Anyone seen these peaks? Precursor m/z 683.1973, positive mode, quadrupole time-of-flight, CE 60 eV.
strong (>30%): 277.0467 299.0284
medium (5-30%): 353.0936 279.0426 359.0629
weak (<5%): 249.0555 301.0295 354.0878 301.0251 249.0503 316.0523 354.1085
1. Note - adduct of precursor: [2M+Na]+
2. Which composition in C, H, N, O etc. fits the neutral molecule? C17H18N2O3S
3. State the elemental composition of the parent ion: C34H36N4NaO6S2+
4. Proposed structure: O=C(NC1CCCCC1C(=O)O)c1cc(-c2ccccc2)ns1
